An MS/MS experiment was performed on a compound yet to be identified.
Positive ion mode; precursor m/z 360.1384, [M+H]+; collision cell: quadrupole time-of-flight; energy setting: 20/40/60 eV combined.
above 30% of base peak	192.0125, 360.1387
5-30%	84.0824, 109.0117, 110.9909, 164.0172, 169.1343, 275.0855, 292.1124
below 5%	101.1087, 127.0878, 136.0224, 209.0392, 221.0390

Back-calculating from [M+H]+, 360.1384 - 1.0073 yields a neutral mass of 359.1311 Da.
Only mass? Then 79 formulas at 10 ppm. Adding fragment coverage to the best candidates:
C11H21N9OS2 +0.2 ppm, 96%
C15H22FN3O4S -1.1 ppm, 96%
C18H21N3O3S +2.1 ppm, 100%
C13H22ClN7OS +4.5 ppm, 100%
Fragment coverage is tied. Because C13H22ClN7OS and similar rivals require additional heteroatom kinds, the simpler C18H21N3O3S is chosen (+2.1 ppm; RDBE 10).
Proposed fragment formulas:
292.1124 C14H18N3O2S+, loss of C4H4O
275.0855 C14H15N2O2S+, loss of C4H7NO
192.0125 C9H6NO2S+, loss of C9H16N2O
169.1343 C9H17N2O+, loss of C9H5NO2S
164.0172 C8H6NOS+, loss of C10H16N2O2
136.0224 C7H6NS+, loss of C11H16N2O3
127.0878 C6H11N2O+, loss of C12H11NO2S
84.0824 C5H10N+, loss of C13H12N2O3S; tetrahydropyridinium (piperidine type)
The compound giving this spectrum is N-(1-{2-[2-(thiophen-2-yl)-1,3-oxazol-4-yl]acetyl}piperidin-4-yl)cyclopropanecarboxamide, C18H21N3O3S, SMILES O=C(NC1CCN(C(=O)Cc2coc(-c3cccs3)n2)CC1)C1CC1.
